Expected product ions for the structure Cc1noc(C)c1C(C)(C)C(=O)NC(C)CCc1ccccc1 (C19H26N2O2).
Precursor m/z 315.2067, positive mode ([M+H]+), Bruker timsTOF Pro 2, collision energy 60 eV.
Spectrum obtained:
strong (>30%): 91.055
medium (5-30%): 96.081 98.061
weak (<5%): 65.039 80.050 81.058 82.066 124.076 138.092
CCS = 174.6
